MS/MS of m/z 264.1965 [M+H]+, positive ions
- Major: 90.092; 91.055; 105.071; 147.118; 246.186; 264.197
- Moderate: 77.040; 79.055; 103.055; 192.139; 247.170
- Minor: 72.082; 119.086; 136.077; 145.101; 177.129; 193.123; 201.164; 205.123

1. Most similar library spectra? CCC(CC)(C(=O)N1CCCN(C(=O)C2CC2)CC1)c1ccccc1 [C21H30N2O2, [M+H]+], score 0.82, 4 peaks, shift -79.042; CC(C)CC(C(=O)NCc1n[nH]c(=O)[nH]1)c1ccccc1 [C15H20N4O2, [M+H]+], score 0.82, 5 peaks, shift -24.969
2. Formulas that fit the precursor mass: C9H25N7S (0.0 ppm), C13H26FNO3 (-1.7 ppm), C16H25NO2 (+2.6 ppm), C11H26ClN5 (+5.9 ppm), C9H22FN7O (+8.5 ppm)
3. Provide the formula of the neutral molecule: C16H25NO2
4. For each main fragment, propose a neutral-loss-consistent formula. 247.170 C16H23O2+; 246.186 C16H24NO+; 192.139 C12H18NO+; 147.118 C11H15+; 105.071 C8H9+; 91.055 C7H7+; 90.092 C4H12NO+; 77.040 C6H5+
5. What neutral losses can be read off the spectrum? H3N (ammonia) to 247.170, H2O (water) to 246.186
6. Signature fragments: 91.055 = benzyl/tropylium, 77.040 = phenyl
7. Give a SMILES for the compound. CC(C)Cc1ccc(CC(=O)NC(C)CCO)cc1
8. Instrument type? Bruker timsTOF Pro 2
9. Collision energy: stepped 20/40/60 eV
10. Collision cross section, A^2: 169.4
